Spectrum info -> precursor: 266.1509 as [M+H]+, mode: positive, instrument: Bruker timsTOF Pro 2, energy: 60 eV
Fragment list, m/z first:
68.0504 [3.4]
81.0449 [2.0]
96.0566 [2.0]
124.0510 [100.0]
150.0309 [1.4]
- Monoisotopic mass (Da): 265.1426
- Report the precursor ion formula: C13H20N3O3+
- Note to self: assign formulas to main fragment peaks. 124.0510 C5H6N3O+, 68.0504 C4H6N+
- State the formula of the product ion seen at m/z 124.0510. C5H6N3O+
- Precursor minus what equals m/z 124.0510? C8H14O2
- Assigned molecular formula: C13H19N3O3
- Count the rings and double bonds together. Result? 6
- Present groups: ester; amide; pyrazole
- Predicted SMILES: CCOC(=O)c1cn(C)nc1NC(=O)CC1CCC1
